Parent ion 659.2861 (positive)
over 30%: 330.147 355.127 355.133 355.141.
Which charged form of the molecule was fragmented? [2M+H]+. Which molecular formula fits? C18H15N7. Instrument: Bruker timsTOF Pro 2. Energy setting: 40 eV. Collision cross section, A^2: 233.8.
